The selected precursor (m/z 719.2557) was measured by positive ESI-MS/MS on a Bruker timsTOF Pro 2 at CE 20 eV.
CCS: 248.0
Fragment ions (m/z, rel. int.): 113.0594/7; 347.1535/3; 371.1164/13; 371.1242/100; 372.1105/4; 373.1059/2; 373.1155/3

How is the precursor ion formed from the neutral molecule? [2M+Na]+
Monoisotopic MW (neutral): 348.1335
Which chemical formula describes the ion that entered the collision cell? C36H32N12NaO4+
Which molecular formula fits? C18H16N6O2
Hydrogen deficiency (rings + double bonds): 14
What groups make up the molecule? methoxy; benzene ring
In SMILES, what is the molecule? COc1cccc(-c2noc(NCc3cccc(-c4nnc[nH]4)c3)n2)c1
